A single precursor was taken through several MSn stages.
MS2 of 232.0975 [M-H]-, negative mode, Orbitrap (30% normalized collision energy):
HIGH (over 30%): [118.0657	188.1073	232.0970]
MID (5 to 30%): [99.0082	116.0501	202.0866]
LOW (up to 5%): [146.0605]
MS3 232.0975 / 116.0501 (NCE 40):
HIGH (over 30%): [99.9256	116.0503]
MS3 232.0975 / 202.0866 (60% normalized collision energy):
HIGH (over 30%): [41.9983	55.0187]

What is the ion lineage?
C13H14NO3-, minus C5H8O3 gives C8H6N-
C13H14NO3-, minus CH2O gives C12H12NO2-
Question: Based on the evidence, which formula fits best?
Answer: C13H15NO3
Question: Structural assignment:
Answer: Cc1ccc(CN2CC(C(=O)O)CC2=O)cc1
